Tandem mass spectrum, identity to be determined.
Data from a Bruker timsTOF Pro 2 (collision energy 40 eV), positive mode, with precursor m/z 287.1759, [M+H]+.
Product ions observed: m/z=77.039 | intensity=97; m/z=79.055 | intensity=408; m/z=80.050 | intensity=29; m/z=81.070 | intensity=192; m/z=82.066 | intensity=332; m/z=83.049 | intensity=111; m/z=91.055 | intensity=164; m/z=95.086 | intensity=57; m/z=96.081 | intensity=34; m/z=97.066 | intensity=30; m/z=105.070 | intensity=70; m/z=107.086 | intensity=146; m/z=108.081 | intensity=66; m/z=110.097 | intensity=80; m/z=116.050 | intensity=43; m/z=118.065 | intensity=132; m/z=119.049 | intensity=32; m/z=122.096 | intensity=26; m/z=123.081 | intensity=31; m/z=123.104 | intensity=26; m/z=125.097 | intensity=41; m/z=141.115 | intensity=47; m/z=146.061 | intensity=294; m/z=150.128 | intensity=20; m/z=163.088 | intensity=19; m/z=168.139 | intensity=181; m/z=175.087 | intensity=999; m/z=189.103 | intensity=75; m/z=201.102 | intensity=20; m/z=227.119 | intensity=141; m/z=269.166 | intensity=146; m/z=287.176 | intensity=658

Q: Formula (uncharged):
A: C17H22N2O2
Q: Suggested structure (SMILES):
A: N#Cc1cccc(OCCN2CCC3CCC(O)C2C3)c1
